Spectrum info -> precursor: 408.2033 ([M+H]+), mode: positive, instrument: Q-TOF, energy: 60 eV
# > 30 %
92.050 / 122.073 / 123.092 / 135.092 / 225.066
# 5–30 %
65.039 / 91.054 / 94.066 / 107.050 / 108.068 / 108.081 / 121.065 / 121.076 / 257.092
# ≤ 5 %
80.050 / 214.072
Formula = C22H25N5O3
Smiles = c1(CNC(=O)Nc2ccc(Oc3ccc(C)cc3OC)nc2)cccnc1N(C)C
